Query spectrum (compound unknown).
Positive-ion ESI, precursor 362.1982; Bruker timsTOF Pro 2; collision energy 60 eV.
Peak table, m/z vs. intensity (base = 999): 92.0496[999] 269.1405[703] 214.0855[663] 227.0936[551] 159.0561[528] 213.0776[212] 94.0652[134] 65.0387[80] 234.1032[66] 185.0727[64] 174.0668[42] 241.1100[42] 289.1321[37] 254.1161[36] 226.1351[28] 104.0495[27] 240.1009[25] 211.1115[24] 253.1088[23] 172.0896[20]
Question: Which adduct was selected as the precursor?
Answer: [M+H]+
Question: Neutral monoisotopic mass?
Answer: 361.1903
Question: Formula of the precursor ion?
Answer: C21H24N5O+
Question: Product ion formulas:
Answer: 269.1405 C15H17N4O+, 214.0855 C11H10N4O+, 92.0496 C6H6N+
Question: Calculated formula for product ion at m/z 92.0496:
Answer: C6H6N+
Question: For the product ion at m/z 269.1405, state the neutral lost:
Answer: C6H7N
Question: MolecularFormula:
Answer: C21H23N5O
Question: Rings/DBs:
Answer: 13
Question: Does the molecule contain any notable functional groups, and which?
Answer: amide; benzene ring; pyridine
Question: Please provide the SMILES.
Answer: Cc1cccc(C(=O)Nc2cc(-c3nnc4n3CCCCC4)ccc2C)n1
